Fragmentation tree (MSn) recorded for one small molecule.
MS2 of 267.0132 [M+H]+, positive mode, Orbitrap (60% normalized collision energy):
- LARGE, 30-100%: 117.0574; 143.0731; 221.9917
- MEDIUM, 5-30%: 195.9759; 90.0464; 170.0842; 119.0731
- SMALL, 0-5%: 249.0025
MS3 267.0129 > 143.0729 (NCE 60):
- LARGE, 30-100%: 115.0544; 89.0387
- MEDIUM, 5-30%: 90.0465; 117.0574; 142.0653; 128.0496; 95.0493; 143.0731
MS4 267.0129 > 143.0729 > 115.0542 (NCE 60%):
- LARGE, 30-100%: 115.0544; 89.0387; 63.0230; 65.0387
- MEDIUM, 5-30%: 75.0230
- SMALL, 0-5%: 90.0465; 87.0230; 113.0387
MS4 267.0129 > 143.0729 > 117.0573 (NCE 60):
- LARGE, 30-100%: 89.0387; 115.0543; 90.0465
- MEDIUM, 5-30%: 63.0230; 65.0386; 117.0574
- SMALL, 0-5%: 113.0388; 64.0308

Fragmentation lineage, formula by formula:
C11H12BrN2O+ -(CH3BrNO)-> C10H9N+ -(CH2N)-> C9H7+
C11H12BrN2O+ -(CH3BrNO)-> C10H9N+ -(C2H2)-> C8H7N+
formula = C11H11BrN2O
smiles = CC1=NC(C)C(=O)Nc2cc(Br)ccc21
